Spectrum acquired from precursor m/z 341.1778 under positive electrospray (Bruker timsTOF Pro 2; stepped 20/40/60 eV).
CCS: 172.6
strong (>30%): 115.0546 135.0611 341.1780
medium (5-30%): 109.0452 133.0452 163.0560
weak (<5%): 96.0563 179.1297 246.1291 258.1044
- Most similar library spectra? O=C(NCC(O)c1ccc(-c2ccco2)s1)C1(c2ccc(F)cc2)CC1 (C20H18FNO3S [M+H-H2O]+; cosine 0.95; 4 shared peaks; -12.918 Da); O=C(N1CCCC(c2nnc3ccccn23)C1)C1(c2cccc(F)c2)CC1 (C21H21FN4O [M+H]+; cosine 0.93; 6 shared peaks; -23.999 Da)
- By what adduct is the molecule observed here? [M+H]+
- MONOISOTOPIC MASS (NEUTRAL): 340.1699
- Possible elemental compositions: C18H28O4S (-0.9 ppm), C19H21FN4O (+1.7 ppm), C11H25FN6O3S (+3.6 ppm), C11H20N10O3 (-4.3 ppm); 43 CHNOPSFCl formulas within 10 ppm
- Chemical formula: C19H21FN4O
- Substructure-indicative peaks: 109.0452 = fluorobenzyl
- SMILES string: C1CN(C(=O)C2(c3ccc(F)cc3)CC2)CCC1Nc1cccnn1
